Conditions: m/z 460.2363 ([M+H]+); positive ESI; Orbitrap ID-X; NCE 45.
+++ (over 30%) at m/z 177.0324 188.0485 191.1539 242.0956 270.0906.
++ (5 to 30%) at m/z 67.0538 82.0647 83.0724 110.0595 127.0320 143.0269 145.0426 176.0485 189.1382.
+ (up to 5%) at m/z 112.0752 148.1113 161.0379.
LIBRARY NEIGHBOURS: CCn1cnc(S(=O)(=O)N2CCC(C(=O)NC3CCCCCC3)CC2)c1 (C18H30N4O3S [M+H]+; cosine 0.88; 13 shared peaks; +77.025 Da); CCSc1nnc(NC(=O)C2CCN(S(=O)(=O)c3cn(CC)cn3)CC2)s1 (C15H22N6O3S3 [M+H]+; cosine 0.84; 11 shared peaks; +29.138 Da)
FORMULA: C23H33N5O3S
NAME: 1-(2,5-DIMETHYLPHENYL)-4-{1-[(1-ETHYL-1H-IMIDAZOL-4-YL)SULFONYL]PIPERIDINE-4-CARBONYL}PIPERAZINE
SMILES: C(C)n1cnc(S(=O)(=O)N2CCC(C(=O)N3CCN(c4cc(C)ccc4C)CC3)CC2)c1
